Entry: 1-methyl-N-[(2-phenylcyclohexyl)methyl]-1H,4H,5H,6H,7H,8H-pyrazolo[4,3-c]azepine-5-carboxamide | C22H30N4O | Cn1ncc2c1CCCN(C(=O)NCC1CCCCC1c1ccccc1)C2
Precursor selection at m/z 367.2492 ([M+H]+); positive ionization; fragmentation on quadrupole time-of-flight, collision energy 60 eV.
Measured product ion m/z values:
|m/z|Height|
|:-:|:-:|
|109.0767|100|
|123.0924|21|
|95.0611|21|
|91.0547|10|
|105.0705|3|
|129.0706|3|
|152.1186|2|
|83.0611|2|
CCS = 187.6
